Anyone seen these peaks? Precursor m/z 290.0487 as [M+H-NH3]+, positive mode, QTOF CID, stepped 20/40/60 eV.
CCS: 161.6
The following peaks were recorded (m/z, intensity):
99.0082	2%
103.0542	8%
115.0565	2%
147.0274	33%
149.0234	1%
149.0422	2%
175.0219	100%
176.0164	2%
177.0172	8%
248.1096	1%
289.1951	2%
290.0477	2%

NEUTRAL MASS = 306.0674
PRECURSOR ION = C14H12NO4S+
FRAGMENTS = 175.0219 C10H7OS+, 147.0274 C9H7S+
FORMULA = C14H14N2O4S
SMILES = Cc1c(C(=O)NC(CC(N)=O)C(=O)O)sc2ccccc12
